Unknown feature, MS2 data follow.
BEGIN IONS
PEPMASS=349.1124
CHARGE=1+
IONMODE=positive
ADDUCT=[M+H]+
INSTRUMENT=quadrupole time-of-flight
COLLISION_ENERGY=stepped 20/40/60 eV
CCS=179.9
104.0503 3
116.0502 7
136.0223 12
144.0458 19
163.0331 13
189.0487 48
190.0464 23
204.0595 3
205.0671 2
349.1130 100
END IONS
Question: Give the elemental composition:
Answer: C19H16N4OS
Question: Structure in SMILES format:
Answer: CC(NC(=O)c1cccc(CC#N)c1)c1nc(-c2cccnc2)cs1
